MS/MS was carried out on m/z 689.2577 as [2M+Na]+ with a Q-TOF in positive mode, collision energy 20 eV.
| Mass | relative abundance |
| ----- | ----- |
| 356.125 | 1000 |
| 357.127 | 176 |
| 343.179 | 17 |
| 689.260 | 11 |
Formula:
C16H19F4NO2
